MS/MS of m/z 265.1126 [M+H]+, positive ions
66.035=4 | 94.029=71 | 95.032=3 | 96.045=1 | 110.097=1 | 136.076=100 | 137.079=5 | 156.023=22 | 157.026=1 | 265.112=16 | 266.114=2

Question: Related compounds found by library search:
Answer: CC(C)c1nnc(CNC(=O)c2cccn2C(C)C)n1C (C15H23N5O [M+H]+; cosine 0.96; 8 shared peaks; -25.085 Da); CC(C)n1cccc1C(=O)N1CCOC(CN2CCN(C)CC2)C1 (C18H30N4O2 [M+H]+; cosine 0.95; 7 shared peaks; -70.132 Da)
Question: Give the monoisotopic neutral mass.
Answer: 264.1045
Question: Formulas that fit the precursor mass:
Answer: C7H11F3N8 (-2.1 ppm), C12H16N4OS (+3.2 ppm), C9H14F2N4O3 (+7.3 ppm), C14H14F2N2O (-7.9 ppm); 21 CHNOPSFCl formulas within 10 ppm
Question: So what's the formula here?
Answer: C12H16N4OS
Question: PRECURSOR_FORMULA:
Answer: C12H17N4OS+
Question: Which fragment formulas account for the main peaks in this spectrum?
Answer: 156.023 C5H6N3OS+, 136.076 C8H10NO+, 94.029 C5H4NO+
Question: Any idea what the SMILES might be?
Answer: CCc1nnc(NC(=O)c2cccn2C(C)C)s1
Question: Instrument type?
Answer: Bruker timsTOF Pro 2
Question: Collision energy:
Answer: 20/40/60 eV combined
Question: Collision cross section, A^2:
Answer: 163.8
